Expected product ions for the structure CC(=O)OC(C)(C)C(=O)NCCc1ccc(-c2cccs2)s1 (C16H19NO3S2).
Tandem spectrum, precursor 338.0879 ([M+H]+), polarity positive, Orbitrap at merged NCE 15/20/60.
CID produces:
INTENSE (> 30 %)	250.072 [C13H16NS2+] / 278.067 [C14H16NOS2+] / 193.014 [C10H9S2+]
MODERATE (5–30 %)	233.045 / 160.034 / 296.078 [C14H18NO2S2+] / 221.045 / 207.030 / 208.025 [C10H10NS2+] / 43.018 [C2H3O+] / 59.049 [C3H7O+] / 190.999 [C10H7S2+] / 126.967 / 199.058 / 218.022 / 147.026 / 129.054 [C6H9O3+] / 69.033 [C4H5O+] / 86.060 [C4H8NO+] / 192.006 [C10H8S2+]
